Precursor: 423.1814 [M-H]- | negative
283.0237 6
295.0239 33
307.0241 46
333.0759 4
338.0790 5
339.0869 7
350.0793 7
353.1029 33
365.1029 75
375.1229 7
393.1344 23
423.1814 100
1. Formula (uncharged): C25H28O6
2. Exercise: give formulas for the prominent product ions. 393.1344 C23H21O6-, 375.1229 C23H19O5-, 353.1029 C20H17O6-, 339.0869 C19H15O6-, 283.0237 C15H7O6-
3. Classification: Benzopyrans
4. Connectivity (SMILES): O(C)c1cc2oc3cc(O)c(CC=C(C)C)c(O)c3c(=O)c2c(CC=C(C)C)c1OC
5. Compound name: Cowaxanthone B
6. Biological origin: Garcinia cowa
7. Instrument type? Orbitrap ID-X
8. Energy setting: merged NCE 20/45/60
